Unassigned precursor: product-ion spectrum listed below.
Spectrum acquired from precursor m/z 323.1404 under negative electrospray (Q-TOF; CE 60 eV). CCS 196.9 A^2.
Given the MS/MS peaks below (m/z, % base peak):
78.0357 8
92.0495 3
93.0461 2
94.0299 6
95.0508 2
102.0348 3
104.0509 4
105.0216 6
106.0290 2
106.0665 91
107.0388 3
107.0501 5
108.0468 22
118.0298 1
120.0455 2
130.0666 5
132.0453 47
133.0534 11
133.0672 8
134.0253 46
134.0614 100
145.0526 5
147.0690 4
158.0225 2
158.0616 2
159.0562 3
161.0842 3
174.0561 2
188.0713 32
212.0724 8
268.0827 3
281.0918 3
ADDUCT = [M-H]-
FORMULA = C19H20N2O3
SMILES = CC1(C)Cc2cc(NC(=O)c3cc(C4CC4)[nH]c(=O)c3)ccc2O1
